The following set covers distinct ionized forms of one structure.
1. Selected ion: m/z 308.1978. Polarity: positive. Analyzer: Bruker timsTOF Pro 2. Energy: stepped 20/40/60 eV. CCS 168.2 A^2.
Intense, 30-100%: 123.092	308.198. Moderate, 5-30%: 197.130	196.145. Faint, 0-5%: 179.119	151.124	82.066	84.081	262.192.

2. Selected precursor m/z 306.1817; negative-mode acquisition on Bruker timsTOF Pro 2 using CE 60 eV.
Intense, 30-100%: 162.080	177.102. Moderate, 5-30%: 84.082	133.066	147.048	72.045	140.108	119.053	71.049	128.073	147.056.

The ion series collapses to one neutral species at 307.1905 from 308.1978 as [M+H]+, 307.1890 from 306.1817 as [M-H]-.
FORMULA	C16H25N3O3
FRAGMENTS	from the [M-H]- precursor, 177.102 C10H13N2O-; 162.080 C9H10N2O-; 133.066 C9H9O-; 84.082 C5H10N-; 72.045 C3H6NO-
SMILES	Cc1nn(C)c(C)c1CC(C)C(=O)NC(C)(C(=O)O)C1CC1
